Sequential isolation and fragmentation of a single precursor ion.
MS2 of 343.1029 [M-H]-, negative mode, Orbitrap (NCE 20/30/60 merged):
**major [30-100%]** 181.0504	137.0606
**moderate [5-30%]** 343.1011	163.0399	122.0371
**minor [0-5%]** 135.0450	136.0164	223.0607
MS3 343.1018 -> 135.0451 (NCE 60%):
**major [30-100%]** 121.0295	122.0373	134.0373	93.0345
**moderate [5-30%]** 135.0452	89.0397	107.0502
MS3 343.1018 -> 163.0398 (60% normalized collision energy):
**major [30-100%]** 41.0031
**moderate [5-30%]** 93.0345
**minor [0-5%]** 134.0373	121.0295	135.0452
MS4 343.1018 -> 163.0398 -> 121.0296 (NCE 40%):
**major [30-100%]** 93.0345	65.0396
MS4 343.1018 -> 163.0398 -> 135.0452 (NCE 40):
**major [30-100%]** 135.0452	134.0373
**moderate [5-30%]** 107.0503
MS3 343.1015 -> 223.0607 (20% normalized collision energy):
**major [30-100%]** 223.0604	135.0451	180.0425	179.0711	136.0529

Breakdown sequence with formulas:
C15H19O9- -(C7H12O7)-> C8H7O2-
C15H19O9- -(C6H12O6)-> C9H7O3- -(C2H2O)-> C7H5O2-
C15H19O9- -(C6H12O6)-> C9H7O3- -(CO)-> C8H7O2-
C15H19O9- -(C4H8O4)-> C11H11O5-
Which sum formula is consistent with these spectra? C15H20O9. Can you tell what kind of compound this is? Organooxygen compounds / Carbohydrates and carbohydrate conjugates. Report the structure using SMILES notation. O=C(O)CCc1cccc(O)c1OC1OC(CO)C(O)C(O)C1O.
